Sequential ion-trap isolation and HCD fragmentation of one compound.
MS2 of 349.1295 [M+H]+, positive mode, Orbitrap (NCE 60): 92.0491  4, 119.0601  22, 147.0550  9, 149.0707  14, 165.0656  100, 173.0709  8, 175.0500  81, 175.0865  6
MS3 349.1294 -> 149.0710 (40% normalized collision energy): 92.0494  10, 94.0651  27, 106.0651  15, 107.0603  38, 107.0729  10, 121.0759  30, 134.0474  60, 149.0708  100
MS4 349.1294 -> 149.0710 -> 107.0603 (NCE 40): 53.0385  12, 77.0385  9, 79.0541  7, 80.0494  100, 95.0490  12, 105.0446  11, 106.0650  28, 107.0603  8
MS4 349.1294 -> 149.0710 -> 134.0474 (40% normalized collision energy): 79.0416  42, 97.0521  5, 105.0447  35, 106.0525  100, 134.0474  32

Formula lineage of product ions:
C19H17N4O3+ -(C11H8N2O2)-> C8H9N2O+ -(C2H2O)-> C6H7N2+
C19H17N4O3+ -(C11H8N2O2)-> C8H9N2O+ -(CH3)-> C7H6N2O+
Formula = C19H16N4O3
Smiles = Cc1ccc(NC(=O)c2ccc3[nH]c(=O)n(C)c3c2)cc1-c1ncco1
